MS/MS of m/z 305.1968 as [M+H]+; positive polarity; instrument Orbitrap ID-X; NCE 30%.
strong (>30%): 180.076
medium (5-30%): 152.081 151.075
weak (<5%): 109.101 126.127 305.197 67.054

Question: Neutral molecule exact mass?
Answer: 304.1899
Question: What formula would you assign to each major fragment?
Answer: 180.076 C8H10N3O2+, 152.081 C7H10N3O+, 109.101 C8H13+
Question: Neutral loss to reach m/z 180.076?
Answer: C8H15N
Question: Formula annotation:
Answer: C16H24N4O2
Question: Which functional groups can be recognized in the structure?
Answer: amide, aniline nitrogen, pyrimidine
Question: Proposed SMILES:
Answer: CCc1cc(=O)n(CC(=O)NCCC2=CCCCC2)c(N)n1
